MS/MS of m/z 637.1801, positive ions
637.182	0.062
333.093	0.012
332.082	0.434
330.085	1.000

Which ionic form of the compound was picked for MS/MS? [2M+Na]+
So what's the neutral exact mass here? 307.0948
Deduce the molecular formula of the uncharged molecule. C12H14ClN7O
Which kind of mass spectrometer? Bruker timsTOF Pro 2
Collision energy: 20 eV
CCS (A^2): 260.7
